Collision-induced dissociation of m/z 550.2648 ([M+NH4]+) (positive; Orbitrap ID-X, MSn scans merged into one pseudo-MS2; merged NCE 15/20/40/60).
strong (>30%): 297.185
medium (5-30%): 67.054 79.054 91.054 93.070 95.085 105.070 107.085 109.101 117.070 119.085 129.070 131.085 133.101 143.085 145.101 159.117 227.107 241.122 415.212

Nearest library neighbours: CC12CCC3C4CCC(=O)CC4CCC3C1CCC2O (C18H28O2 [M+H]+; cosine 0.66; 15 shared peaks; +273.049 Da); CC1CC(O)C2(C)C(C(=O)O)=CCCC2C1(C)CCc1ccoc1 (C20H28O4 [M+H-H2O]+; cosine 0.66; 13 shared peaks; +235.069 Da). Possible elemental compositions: C28H36O10 (+0.2 ppm), C32H37ClN2OS (-1.0 ppm), C27H37ClF4N2S (+1.4 ppm), C20H40ClF2N6O2PS (-3.4 ppm); 182 CHNOPSFCl formulas within 5 ppm. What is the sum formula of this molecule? C28H36O10. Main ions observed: 297.185 C20H25O2+; 145.101 C11H13+; 131.085 C10H11+; 105.070 C8H9+; 91.054 C7H7+. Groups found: carboxylic acid, ester, lactone. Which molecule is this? Dehydroandrographolide succinate. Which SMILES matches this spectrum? C=C1CCC2C(C)(COC(=O)CCC(=O)O)C(OC(=O)CCC(=O)O)CCC2(C)C1C=CC1=CCOC1=O.
